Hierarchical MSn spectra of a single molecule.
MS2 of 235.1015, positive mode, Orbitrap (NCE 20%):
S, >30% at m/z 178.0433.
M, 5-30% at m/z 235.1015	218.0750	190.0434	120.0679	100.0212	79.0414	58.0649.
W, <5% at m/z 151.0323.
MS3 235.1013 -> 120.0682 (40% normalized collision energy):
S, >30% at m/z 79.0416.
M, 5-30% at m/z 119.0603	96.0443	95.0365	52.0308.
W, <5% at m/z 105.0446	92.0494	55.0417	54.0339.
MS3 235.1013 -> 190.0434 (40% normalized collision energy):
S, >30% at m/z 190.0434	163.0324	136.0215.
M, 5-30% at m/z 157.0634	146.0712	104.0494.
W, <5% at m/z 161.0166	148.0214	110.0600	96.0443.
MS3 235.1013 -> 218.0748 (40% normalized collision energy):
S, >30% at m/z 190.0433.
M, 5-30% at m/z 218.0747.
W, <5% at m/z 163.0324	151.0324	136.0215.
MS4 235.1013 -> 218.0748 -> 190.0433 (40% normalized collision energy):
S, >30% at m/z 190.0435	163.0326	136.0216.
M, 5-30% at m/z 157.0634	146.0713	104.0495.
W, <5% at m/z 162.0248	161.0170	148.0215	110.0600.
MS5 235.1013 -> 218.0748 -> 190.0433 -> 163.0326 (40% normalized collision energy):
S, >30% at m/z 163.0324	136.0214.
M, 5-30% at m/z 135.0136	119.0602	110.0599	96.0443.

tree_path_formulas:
C11H15N4S+ -(C4H7N2S)-> C7H8N2+
C11H15N4S+ -(C2H7N)-> C9H8N3S+
C11H15N4S+ -(H3N)-> C11H12N3S+ -(C2H4)-> C9H8N3S+ -(CHN)-> C8H7N2S+
ADDUCT: [M+H]+
FORMULA: C11H14N4S
SMILES: CC(=NNC(=S)N1CCC1)c1ccccn1
